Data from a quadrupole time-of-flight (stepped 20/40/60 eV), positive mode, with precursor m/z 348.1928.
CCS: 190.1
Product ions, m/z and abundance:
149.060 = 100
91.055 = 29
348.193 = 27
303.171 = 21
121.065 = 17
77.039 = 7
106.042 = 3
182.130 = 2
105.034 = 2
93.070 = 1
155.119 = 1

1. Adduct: [M+H]+
2. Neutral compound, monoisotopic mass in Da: 347.1845
3. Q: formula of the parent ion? C18H26N3O4+
4. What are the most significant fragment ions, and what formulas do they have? 303.171 C17H23N2O3+, 149.060 C9H9O2+, 121.065 C8H9O+, 91.055 C7H7+, 77.039 C6H5+
5. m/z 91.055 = C7H7+
6. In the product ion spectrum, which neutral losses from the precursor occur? CH3NO (formamide (or NH3 + CO)) to 303.171
7. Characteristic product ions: 77.039 = phenyl
8. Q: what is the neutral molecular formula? C18H25N3O4
9. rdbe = 8
10. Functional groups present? amide; methoxy; tertiary amine; benzene ring; piperazine
11. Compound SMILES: COc1cc(C(=O)N2CCN(C3(C(N)=O)CCOC3)CC2)ccc1C
